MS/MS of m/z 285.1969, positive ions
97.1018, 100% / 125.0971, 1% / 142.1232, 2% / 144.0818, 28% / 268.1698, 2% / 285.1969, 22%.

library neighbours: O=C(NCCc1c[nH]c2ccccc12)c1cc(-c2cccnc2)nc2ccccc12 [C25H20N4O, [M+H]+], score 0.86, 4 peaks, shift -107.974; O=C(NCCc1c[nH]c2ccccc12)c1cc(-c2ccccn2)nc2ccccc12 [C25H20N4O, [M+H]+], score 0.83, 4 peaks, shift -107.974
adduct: [M+H]+
candidate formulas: C15H25FN2O2 (-1.3 ppm), C18H24N2O (+2.7 ppm), C16H29O2P (-3.1 ppm), C8H22F2N8O (+4.1 ppm), C11H21FN8 (+8.1 ppm); 11 CHNOPSFCl formulas within 10 ppm
formula: C18H24N2O
groups: amide, benzene ring, indole
smiles: CCC1(C(=O)NCCc2c[nH]c3ccccc23)CCCC1
instrument: Bruker timsTOF Pro 2
collision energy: 20 eV
ccs: 165.5
